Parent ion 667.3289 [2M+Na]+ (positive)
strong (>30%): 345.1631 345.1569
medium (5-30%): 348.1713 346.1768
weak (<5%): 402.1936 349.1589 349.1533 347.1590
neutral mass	322.1693
formula	C17H23FN2O3
instrument	Bruker timsTOF Pro 2
collision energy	20 eV
